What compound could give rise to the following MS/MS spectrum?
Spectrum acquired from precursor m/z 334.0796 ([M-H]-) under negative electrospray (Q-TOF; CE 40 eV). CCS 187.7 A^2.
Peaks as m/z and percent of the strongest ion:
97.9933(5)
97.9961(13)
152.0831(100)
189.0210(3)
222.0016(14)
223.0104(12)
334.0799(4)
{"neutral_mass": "335.0859", "precursor_ion": "C16H17ClN3OS-", "fragments": "223.0104 C10H8ClN2S-", "formula": "C16H18ClN3OS", "rdbe": "9", "groups": "amide; secondary amine; benzene ring; piperidine; thiazole; aryl chloride", "smiles": "O=C(Nc1ncc(Cc2cccc(Cl)c2)s1)C1CCCNC1"}
